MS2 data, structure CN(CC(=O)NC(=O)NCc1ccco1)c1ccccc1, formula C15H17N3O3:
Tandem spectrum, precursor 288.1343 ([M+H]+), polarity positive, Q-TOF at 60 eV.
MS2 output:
data = [(77.0389, 20, "C6H5+"), (81.0327, 8, "C5H5O+"), (91.0557, 9, "C7H7+"), (103.0563, 8), (104.0489, 26, "C7H6N+"), (105.0568, 7), (120.0812, 100, "C8H10N+")]
CCS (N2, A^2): 167.2
